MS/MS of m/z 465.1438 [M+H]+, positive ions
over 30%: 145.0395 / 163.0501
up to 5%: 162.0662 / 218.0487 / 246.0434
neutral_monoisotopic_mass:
464.1364
Chemical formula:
C23H21ClN6O3
Label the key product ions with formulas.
246.0434 C12H9ClN3O+; 163.0501 C8H7N2O2+; 145.0395 C8H5N2O+
Predicted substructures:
amide; methoxy; pyridine; imidazole; pyrimidine; aryl chloride
Molecule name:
THPP-1
2D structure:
COCCOc1nc(-c2ccc(Cl)nc2)nc2c1CN(C(=O)c1ncn3ccccc13)CC2
Which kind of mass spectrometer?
Orbitrap ID-X
Which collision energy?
NCE 30%
